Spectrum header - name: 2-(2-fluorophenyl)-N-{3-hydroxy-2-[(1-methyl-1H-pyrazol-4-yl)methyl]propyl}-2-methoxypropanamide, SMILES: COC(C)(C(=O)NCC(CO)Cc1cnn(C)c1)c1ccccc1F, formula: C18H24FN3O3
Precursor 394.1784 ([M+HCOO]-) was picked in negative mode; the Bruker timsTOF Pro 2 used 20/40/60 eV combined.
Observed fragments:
128.0508  13 = C9H6N-
131.0367  5
144.0458  30 = C9H6NO-
145.0546  7
146.0613  100 = C9H8NO-
160.0775  4
176.0716  43 = C10H10NO2-
178.0867  28 = C10H12NO2-
296.1385  7 = C17H18N3O2-
298.1556  40 = C17H20N3O2-
328.1665  11 = C18H22N3O3-
CCS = 192.6
